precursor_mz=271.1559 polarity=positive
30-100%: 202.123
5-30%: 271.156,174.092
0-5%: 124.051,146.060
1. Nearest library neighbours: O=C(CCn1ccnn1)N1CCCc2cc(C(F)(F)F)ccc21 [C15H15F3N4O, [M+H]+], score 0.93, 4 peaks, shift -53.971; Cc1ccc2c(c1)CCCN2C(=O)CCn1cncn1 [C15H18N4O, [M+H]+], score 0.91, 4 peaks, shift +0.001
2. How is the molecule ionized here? [M+H]+
3. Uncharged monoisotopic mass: 270.1481
4. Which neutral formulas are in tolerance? C15H18N4O (+2.1 ppm), C11H23FO6 (+2.8 ppm), C10H18F4N4 (+6.9 ppm), C12H24F2O2S (+7.8 ppm); 15 CHNOPSFCl formulas within 10 ppm
5. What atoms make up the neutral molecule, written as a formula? C15H18N4O
6. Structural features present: amide; benzene ring
7. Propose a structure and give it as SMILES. O=C(CCn1cncn1)N1CCCc2cccc(C)c21
8. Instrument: Bruker timsTOF Pro 2
9. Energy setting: 20 eV
10. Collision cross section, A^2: 166.9
